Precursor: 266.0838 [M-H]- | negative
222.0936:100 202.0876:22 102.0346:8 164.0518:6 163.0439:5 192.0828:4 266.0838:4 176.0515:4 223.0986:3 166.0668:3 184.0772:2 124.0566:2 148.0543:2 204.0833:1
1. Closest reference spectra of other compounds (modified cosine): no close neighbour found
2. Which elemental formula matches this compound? C13H14FNO4
3. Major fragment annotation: 222.0936 C12H13FNO2-, 202.0876 C12H12NO2-, 192.0828 C11H11FNO-, 176.0515 C10H7FNO-, 164.0518 C9H7FNO-, 163.0439 C9H6FNO-, 102.0346 C7H4N-
4. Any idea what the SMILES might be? O=C(O)Cc1ccc(NC(=O)C2CCCO2)cc1F
5. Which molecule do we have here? 2-[2-fluoro-4-(oxolane-2-amido)phenyl]acetic acid
6. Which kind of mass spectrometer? Bruker timsTOF Pro 2
7. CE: 20 eV
8. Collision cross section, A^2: 226.6
